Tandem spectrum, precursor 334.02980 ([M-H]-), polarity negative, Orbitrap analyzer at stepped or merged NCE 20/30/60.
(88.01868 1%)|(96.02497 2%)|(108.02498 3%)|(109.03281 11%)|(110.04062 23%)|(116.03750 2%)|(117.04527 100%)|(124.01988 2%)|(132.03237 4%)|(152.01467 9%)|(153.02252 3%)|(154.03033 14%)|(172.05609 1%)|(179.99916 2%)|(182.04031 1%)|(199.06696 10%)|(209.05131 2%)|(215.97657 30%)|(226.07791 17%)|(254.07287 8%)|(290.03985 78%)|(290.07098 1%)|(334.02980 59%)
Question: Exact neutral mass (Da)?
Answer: 335.0376
Question: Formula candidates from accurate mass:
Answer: C14H10FN3O4S (-1.6 ppm), C17H9N3O3S (+1.8 ppm), C14H7F6NO2 (-3.0 ppm), C10H13ClF3NO6 (-3.8 ppm), C13H13F3NO2PS (+4.2 ppm); 49 CHNOPSFCl formulas within 5 ppm
Question: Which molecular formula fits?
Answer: C14H10FN3O4S
Question: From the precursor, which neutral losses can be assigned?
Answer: CO2 (carbon dioxide) to 290.03985
Question: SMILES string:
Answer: OC(=O)c1cc(F)ccc1NS(=O)(=O)c1c[nH]c2ncccc12
